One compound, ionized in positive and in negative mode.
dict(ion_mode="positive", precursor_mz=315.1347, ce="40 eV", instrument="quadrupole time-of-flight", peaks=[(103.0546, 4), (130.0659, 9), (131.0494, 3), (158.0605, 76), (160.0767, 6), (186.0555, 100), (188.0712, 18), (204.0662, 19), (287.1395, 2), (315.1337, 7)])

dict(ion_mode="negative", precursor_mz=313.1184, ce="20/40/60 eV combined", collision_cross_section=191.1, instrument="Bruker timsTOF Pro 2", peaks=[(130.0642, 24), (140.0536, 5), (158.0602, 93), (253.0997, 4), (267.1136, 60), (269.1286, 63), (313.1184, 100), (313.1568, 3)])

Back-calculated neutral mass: 314.1274 from 315.1347 as [M+H]+, 314.1257 from 313.1184 as [M-H]-.
FORMULA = C17H18N2O4
FRAGMENTS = from the [M+H]+ precursor, 204.0662 C11H10NO3+, 188.0712 C11H10NO2+, 186.0555 C11H8NO2+, 158.0605 C10H8NO+, 130.0659 C9H8N+
SMILES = Cc1nc(-c2ccco2)ccc1C(=O)N1CCCCC1C(=O)O
